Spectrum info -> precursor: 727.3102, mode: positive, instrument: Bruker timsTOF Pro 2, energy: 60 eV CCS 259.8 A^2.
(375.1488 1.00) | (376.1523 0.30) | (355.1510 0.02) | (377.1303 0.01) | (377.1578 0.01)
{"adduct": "[2M+Na]+", "neutral_mass": "352.1598", "formula": "C18H22F2N2O3", "precursor_ion": "C36H44F4N4NaO6+", "rdbe": "8"}
